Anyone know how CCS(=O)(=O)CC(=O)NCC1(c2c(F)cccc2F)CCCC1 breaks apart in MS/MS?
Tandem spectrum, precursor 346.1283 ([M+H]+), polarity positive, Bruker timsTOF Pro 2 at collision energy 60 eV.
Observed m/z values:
major [>30%] | 127.0358 [C7H5F2+]
moderate [5-30%] | 101.0199 133.0454 153.0516 [C9H7F2+]
minor [<5%] | 107.0294 [C7H4F+] 151.0360 [C9H5F2+]
CCS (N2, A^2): 174.6
